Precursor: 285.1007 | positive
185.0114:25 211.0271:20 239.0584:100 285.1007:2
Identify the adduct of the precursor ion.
[M+H]+
What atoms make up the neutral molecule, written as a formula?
C13H17ClN2O3
Looking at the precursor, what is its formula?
C13H18ClN2O3+
Label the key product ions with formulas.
239.0584 C11H12ClN2O2+; 211.0271 C9H8ClN2O2+; 185.0114 C7H6ClN2O2+
Structure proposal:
CCOC1CCCN(c2ncc(C(=O)O)cc2Cl)C1
Compound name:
5-chloro-6-(3-ethoxypiperidin-1-yl)pyridine-3-carboxylic acid
MS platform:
Orbitrap ID-X
Which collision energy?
NCE 30
